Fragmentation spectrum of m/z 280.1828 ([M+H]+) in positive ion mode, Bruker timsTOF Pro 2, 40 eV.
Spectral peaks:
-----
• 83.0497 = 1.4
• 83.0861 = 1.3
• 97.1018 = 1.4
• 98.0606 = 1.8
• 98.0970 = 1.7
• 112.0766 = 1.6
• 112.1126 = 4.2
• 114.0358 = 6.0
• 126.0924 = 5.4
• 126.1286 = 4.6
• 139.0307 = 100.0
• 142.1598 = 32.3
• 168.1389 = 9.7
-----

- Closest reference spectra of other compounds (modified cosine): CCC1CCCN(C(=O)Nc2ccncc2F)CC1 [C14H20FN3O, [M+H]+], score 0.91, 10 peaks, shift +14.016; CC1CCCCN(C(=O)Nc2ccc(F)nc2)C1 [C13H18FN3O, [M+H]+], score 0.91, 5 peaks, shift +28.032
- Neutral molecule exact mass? 279.1747
- Neutral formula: C15H22FN3O
- Structure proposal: CC(C)(C)C1CCN(C(=O)Nc2ccncc2F)CC1
